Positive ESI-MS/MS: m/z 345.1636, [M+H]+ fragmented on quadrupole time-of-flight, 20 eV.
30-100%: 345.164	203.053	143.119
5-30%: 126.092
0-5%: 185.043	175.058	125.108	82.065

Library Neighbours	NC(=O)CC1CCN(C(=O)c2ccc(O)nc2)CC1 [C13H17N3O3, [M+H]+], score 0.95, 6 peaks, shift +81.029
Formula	C19H24N2O2S
Fragments	203.053 C12H11OS+, 143.119 C7H15N2O+, 126.092 C7H12NO+
Smiles	NC(=O)CC1CCN(C(=O)CCCc2csc3ccccc23)CC1
